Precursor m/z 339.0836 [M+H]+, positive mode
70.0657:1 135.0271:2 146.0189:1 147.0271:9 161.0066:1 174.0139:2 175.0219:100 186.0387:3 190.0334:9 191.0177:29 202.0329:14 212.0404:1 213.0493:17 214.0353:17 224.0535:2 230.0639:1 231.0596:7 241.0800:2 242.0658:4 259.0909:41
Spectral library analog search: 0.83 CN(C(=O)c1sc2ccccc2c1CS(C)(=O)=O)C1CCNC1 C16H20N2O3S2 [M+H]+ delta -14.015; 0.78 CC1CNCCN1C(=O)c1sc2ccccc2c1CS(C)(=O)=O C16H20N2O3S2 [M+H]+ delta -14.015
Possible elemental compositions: C15H10N6O4 (-0.1 ppm), C15H18N2O3S2 (+1.3 ppm), C15H15FN2O4S (+7.9 ppm); 107 CHNOPSFCl formulas within 10 ppm
Which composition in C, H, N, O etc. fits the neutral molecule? C15H18N2O3S2
What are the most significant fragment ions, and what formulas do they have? 259.0909 C14H15N2OS+, 213.0493 C12H9N2S+, 175.0219 C10H7OS+
What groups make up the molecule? amide, sulfone, primary amine, benzene ring, pyrrolidine, thiophene
Molecular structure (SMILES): CS(=O)(=O)Cc1c(C(=O)N2CCC(N)C2)sc2ccccc12
Instrument: Bruker timsTOF Pro 2
CE: 40 eV
Collision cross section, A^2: 173.9
